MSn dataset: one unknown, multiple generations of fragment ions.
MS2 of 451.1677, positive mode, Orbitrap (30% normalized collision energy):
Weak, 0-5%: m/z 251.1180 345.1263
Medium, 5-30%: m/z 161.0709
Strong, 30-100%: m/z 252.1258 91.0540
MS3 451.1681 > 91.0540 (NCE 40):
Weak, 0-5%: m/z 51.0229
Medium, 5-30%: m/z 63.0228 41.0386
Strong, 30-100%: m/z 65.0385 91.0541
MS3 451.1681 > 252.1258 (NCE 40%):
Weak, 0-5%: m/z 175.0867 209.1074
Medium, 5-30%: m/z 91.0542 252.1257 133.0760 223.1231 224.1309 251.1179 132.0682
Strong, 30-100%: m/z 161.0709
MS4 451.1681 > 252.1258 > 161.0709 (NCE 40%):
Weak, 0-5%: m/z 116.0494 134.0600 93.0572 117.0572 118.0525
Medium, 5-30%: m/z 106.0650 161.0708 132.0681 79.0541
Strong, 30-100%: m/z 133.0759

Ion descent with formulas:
C25H27N2O4S+ -(C18H20N2O4S)-> C7H7+
adduct: [M+H]+
formula: C25H26N2O4S
smiles: CCOc1ccc(C)cc1S(=O)(=O)Nc1ccc2c(c1)CCC(=O)N2Cc1ccccc1
